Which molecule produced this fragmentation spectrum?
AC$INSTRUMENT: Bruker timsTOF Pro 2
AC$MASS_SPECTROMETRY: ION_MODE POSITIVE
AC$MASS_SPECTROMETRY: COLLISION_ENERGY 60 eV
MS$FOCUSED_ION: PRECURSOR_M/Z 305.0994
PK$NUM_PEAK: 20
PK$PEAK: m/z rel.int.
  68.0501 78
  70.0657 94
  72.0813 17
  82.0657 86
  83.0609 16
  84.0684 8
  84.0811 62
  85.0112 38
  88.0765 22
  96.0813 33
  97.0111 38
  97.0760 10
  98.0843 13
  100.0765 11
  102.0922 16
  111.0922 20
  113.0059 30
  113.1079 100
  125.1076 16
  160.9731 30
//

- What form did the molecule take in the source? [M+H]+
- Calculate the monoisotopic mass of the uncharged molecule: 304.0915
- Give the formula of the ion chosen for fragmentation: C12H21N2O3S2+
- Main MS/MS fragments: 113.1079 C6H13N2+, 84.0811 C5H10N+, 82.0657 C5H8N+, 70.0657 C4H8N+, 68.0501 C4H6N+
- How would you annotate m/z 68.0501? C4H6N+
- Proposed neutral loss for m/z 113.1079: C6H8O3S2
- Assigned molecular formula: C12H20N2O3S2
- Calc. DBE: 4
- Moieties: alcohol; tertiary amine; sulfonamide; thiophene
- Deduced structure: Cc1ccsc1S(=O)(=O)N1CCCN(CCO)CC1
